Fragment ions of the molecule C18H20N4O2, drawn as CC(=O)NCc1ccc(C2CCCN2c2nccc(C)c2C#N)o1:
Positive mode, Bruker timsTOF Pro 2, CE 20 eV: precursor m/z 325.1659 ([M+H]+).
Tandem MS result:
Big peaks [> 30 %]	186.103, 133.066, 266.129
Mid-size peaks [5–30 %]	325.166, 146.072, 283.155
Small peaks [≤ 5 %]	121.065, 254.129, 192.102, 105.071
